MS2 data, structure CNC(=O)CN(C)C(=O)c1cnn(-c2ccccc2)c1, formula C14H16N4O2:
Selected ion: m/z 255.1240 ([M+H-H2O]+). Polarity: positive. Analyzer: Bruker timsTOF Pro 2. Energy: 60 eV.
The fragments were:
- high [30-100%]: 67.029 [C3H3N2+] 91.055 94.040 [C4H4N3+] 96.056 [C4H6N3+] 115.055 117.058
- mid [5-30%]: 69.045 [C3H5N2+] 77.039 [C6H5+] 79.029 [C4H3N2+] 90.047 105.071 117.071 130.065 132.082 134.097
- low [0-5%]: 79.055 [C6H7+] 103.055 119.074
CCS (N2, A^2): 163.2
